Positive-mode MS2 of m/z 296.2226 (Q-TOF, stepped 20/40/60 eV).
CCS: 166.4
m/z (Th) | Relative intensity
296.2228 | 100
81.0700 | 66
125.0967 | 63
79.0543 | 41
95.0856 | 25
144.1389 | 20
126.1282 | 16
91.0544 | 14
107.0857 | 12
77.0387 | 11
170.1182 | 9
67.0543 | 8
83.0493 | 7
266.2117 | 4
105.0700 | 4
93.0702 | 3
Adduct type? [M+H]+
Neutral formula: C17H29NO3
Formula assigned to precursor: C17H30NO3+
Any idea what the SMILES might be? CCC1(CO)CCCN(C(=O)C2(C3CC3)CCOCC2)C1
